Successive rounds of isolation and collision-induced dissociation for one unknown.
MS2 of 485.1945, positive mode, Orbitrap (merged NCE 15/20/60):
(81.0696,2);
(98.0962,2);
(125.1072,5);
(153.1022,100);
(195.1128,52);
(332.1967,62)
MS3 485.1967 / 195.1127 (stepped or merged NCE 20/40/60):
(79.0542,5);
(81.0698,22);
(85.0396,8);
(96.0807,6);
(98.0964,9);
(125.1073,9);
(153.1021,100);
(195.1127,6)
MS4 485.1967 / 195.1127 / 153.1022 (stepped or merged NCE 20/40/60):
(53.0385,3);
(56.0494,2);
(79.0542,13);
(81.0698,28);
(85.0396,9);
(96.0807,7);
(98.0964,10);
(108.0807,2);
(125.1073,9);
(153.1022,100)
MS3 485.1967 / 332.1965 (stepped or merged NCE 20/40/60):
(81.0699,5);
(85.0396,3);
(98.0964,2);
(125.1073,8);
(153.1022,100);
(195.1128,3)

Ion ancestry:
C25H30ClN4O4+, minus C15H15ClN2O2 gives C10H15N2O2+, minus C2H2O gives C8H13N2O+
C25H30ClN4O4+, minus C7H4ClNO gives C18H26N3O3+
adduct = [M+H]+
formula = C25H29ClN4O4
smiles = CCOc1ccc(NC(=O)CC2C(=O)NC3CCCCC3N2C(=O)Nc2cccc(Cl)c2)cc1
